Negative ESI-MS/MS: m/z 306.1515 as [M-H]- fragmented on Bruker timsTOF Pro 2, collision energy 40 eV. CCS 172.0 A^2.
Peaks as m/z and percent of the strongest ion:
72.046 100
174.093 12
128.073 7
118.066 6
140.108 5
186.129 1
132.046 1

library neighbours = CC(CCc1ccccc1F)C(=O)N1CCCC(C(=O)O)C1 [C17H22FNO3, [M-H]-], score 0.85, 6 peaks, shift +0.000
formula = C17H22FNO3
rdbe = 7
smiles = CC(CCc1ccccc1F)C(=O)N1CCC(C)(C(=O)O)C1
